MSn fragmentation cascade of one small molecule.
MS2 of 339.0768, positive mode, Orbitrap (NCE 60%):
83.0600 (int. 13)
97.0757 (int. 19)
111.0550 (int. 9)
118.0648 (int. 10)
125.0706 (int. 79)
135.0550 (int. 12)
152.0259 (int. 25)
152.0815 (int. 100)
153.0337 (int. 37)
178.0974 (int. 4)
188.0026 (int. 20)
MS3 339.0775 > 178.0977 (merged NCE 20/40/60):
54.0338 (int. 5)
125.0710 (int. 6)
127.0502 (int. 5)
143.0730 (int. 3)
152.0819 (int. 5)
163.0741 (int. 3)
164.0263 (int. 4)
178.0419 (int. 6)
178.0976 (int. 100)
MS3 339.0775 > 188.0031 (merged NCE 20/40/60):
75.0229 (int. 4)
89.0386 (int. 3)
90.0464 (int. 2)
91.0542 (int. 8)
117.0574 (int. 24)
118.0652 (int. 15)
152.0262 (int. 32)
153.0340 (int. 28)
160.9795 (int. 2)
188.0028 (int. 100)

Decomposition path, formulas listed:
C15H17Cl2N4O+ -(C6H5Cl2N)-> C9H12N3O+
C15H17Cl2N4O+ -(C7H9N3O)-> C8H8Cl2N+
Identify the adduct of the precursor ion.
[M+H]+
Identify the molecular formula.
C15H16Cl2N4O
Any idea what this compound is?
3-[4-(2,3-dichlorophenyl)piperazin-1-yl]-1-methyl-1,2-dihydropyrazin-2-one
What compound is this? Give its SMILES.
Cn1ccnc(N2CCN(c3cccc(Cl)c3Cl)CC2)c1=O
